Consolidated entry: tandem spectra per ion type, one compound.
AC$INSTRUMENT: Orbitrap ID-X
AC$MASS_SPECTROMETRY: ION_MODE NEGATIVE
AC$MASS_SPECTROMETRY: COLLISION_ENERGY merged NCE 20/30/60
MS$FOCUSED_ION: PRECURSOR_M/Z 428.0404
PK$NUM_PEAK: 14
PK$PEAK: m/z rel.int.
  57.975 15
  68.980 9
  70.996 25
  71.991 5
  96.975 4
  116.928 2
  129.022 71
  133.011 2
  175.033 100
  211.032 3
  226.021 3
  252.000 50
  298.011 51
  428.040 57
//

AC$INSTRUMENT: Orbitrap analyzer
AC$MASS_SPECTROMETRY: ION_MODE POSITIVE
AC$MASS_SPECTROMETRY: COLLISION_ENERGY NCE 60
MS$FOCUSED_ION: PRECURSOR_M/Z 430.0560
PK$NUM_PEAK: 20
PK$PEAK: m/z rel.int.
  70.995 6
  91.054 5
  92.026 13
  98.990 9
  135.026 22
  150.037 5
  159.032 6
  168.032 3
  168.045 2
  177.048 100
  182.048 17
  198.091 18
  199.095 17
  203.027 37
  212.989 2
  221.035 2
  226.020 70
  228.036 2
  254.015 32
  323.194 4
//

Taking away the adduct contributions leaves 429.0477 from 428.0404 as [M-H]-; 429.0487 from 430.0560 as [M+H]+.
1. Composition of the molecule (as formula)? C19H16ClN5OS2
2. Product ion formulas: from the [M-H]- precursor, 298.011 C14H8N3OS2-, 252.000 C10H7ClN3OS-, 175.033 C9H7N2S-, 129.022 C5H6ClN2-, 68.980 C3HS-
3. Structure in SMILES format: Cc1nn(-c2nc(CC(=O)Nc3nc(-c4ccccc4)cs3)cs2)c(C)c1Cl
4. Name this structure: 2-[2-(4-chloro-3,5-dimethyl-1H-pyrazol-1-yl)-1,3-thiazol-4-yl]-N-(4-phenyl-1,3-thiazol-2-yl)acetamide
